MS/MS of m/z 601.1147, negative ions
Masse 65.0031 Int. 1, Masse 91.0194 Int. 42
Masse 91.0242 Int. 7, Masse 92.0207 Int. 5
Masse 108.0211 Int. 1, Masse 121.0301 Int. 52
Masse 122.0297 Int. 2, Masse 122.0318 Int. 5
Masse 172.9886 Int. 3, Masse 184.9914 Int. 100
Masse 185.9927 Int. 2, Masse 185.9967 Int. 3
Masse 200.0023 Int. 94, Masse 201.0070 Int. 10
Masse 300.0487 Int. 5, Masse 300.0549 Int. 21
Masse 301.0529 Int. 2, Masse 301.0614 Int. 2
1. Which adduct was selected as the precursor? [2M-H]-
2. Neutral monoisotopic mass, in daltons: 301.0620
3. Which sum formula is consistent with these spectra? C12H15NO6S
4. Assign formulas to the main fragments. 200.0023 C7H6NO4S-; 184.9914 C7H5O4S-; 121.0301 C7H5O2-
5. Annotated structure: CC(C)C(NS(=O)(=O)c1cccc2c1OCO2)C(=O)O
6. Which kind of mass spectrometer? Bruker timsTOF Pro 2
7. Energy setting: 60 eV
8. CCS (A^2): 221.0
